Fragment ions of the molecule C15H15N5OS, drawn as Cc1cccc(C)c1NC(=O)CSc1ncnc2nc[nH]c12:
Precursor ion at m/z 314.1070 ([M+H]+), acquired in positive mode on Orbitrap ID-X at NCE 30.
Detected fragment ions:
- 165.0230 <492> <C6H5N4S+>
- 167.0387 <142> <C6H7N4S+>
- 193.0179 <1000> <C7H5N4OS+>
